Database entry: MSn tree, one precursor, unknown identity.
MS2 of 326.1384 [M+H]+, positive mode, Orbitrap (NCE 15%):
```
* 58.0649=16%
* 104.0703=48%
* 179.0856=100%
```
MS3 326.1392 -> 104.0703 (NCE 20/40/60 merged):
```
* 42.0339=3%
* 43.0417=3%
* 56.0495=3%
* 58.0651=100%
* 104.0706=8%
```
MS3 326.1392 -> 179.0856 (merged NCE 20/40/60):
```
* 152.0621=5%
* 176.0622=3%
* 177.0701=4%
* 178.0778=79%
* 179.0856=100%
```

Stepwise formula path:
C19H20NO4+ -(C15H10O2)-> C4H10NO2+
C19H20NO4+ -(C5H9NO4)-> C14H11+
1. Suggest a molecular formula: C19H19NO4
2. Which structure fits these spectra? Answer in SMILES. CC(C(=O)O)N(C)C(=O)OCC1c2ccccc2-c2ccccc21
3. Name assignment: Fmoc-N-Me-Ala-OH
